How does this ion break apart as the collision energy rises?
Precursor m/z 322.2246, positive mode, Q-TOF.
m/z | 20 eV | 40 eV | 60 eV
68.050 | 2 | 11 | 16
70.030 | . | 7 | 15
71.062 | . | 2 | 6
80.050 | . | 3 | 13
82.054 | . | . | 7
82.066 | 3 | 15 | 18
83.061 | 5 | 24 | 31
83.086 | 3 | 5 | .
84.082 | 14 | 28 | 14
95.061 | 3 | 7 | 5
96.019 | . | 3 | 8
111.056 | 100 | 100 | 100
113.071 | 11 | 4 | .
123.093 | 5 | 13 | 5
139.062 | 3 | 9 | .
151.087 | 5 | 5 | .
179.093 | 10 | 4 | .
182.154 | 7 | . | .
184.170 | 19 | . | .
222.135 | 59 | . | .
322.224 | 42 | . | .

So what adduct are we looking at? [M+H]+. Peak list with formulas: 222.135 C10H16N5O+; 184.170 C11H22NO+; 84.082 C5H10N+; 82.066 C5H8N+; 80.050 C5H6N+; 70.030 C3H4NO+; 68.050 C4H6N+. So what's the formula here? C16H27N5O2. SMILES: NCCn1cc(C(=O)N2CCC(OCC3CCCC3)CC2)nn1.
